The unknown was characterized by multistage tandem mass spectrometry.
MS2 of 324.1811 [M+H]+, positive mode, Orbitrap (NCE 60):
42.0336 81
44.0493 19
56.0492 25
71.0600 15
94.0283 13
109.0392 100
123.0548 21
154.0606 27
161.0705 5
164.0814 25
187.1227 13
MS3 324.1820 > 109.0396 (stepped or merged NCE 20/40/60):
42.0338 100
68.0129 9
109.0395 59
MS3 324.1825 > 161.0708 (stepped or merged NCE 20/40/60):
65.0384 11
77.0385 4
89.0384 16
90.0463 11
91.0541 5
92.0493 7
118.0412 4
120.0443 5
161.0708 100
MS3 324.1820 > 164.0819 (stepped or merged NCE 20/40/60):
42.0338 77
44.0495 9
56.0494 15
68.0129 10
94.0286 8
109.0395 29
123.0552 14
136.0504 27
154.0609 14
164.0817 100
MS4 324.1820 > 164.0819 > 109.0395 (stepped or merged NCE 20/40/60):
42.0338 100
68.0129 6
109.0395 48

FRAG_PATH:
C18H22N5O+ -(C13H17N3)-> C5H5N2O+
C18H22N5O+ -(C10H12N2)-> C8H10N3O+ -(C3H5N)-> C5H5N2O+
{"formula": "C18H21N5O", "smiles": "CC(C)c1nc2ccccc2n1C1CN(c2cc(=O)n(C)cn2)C1"}
